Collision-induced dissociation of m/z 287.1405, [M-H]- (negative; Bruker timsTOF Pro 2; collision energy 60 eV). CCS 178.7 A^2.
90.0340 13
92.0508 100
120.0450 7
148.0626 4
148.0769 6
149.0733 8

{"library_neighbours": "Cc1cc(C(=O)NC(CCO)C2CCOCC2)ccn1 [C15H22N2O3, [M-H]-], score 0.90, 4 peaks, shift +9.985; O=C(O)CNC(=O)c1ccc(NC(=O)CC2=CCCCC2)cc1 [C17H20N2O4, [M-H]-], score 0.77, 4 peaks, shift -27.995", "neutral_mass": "288.1474", "candidate_formulas": "C16H20N2O3 (+1.3 ppm), C13H24ClF3O (+3.5 ppm), C11H21ClN6O (+4.3 ppm); 20 CHNOPSFCl formulas within 10 ppm", "formula": "C16H20N2O3", "fragments": "149.0733 C8H9N2O-, 148.0769 C9H10NO-, 120.0450 C7H6NO-, 92.0508 C6H6N-, 90.0340 C6H4N-", "rdbe": "8", "smiles": "Cc1nc(C(=O)N(C)CC2CC=CCC2)ccc1C(=O)O"}
